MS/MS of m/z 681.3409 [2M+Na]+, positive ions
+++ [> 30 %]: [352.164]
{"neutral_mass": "329.1739", "formula": "C18H23N3O3", "rdbe": "9", "instrument": "Bruker timsTOF Pro 2", "collision_energy": "20 eV", "ccs": "270.9"}
